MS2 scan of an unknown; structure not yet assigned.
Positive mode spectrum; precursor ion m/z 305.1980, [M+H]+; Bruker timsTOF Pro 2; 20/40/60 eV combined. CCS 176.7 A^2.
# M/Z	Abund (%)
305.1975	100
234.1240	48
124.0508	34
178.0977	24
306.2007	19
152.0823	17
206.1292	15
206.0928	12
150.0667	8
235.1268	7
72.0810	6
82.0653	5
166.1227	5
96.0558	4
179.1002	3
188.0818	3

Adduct [M+H]+ -> M = 305.1980 - 1.0073 = 304.1907 Da
Accurate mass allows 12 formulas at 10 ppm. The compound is C16H24N4O2 (+2.6 ppm, 7 rings plus double bonds).
Taking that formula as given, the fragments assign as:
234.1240 C12H16N3O2+, loss of pyrrolidine (C4H9N)
206.1292 C11H16N3O+, loss of C5H9NO
206.0928 C10H12N3O2+, loss of C6H13N
178.0977 C9H12N3O+, loss of C7H13NO
152.0823 C7H10N3O+, loss of C9H15NO
150.0667 C7H8N3O+, loss of C9H17NO
124.0508 C5H6N3O+, loss of C11H19NO
The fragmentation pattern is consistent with CCOc1cncc(N2CCC(C(=O)N3CCCC3)CC2)n1, formula C16H24N4O2.
